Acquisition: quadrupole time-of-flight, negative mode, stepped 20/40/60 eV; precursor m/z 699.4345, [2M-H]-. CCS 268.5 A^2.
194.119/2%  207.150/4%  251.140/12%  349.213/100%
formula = C19H30N2O4
precursor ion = C38H59N4O8-
smiles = CC(C)(C)CC(=O)N1CCCC1C(=O)N1CCC2(CC1)CC2C(=O)O
